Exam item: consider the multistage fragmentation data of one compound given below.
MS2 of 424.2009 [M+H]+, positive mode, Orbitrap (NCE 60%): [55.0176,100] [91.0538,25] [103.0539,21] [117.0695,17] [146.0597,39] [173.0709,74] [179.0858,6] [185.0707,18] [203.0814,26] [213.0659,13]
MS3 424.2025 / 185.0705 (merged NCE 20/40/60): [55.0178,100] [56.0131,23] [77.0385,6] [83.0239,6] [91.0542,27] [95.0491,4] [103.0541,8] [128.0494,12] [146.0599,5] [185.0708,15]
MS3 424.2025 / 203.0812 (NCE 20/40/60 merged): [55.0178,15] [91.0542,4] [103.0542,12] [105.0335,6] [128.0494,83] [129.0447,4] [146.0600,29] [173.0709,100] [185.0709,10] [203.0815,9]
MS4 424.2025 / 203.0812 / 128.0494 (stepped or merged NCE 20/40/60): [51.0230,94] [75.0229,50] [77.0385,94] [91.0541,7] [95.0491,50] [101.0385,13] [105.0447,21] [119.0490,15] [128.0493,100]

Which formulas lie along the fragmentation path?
C27H26N3O2+, minus C16H17NO gives C11H9N2O+
FORMULA	C27H25N3O2
SMILES	O=C(Cn1cnc(-c2ccccc2)cc1=O)NCCC(c1ccccc1)c1ccccc1
